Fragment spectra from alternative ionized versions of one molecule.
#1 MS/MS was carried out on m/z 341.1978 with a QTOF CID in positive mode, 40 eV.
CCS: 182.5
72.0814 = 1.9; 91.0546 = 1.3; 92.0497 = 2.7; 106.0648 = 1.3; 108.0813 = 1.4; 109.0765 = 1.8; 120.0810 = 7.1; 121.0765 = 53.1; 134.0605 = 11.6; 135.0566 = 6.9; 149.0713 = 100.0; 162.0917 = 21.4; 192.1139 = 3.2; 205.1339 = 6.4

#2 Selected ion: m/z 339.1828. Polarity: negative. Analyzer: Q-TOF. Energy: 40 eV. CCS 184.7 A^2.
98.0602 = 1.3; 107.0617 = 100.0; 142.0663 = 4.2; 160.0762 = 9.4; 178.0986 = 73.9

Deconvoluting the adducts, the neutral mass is 340.1905 from 341.1978 as [M+H]+, 340.1901 from 339.1828 as [M-H]-.
Q: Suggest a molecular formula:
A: C19H24N4O2
Q: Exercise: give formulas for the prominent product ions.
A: from the [M-H]- precursor, 178.0986 C9H12N3O-; 160.0762 C10H10NO-; 142.0663 C10H8N-; 107.0617 C6H7N2-
Q: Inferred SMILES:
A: O=C(CN(C)CCC(=O)Nc1ccccc1C)Nc1ccc(C)cn1
